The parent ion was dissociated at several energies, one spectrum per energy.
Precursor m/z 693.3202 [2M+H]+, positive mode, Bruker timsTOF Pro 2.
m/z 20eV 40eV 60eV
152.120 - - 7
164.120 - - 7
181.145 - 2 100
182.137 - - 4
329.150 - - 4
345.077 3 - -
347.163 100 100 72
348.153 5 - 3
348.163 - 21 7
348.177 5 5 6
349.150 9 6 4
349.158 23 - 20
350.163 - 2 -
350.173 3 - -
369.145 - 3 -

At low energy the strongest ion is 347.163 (C18H24ClN4O+), but at high energy 181.145 (C9H17N4+) outgrows it.
fragments: 347.163 C18H24ClN4O+; 181.145 C9H17N4+
formula: C18H23ClN4O
name: 3-(3-chlorophenyl)-1-[3-(4-ethyl-4H-1,2,4-triazol-3-yl)piperidin-1-yl]propan-1-one
smiles: CCn1cnnc1C1CCCN(C(=O)CCc2cccc(Cl)c2)C1
